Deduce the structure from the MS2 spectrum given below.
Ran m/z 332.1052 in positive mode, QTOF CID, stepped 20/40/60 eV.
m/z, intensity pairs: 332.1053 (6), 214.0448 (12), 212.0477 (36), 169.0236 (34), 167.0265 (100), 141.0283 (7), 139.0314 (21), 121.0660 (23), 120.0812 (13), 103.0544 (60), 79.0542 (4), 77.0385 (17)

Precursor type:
[M+H]+
Precursor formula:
C18H19ClNO3+
Give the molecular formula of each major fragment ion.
212.0477 C10H11ClNO2+, 167.0265 C9H8ClO+, 103.0544 C8H7+
Hallmark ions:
77.0385 = phenyl
Which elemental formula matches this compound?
C18H18ClNO3
Deduced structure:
O=C(Cc1cc(Cl)cc2c1OCC2)NC(CO)c1ccccc1
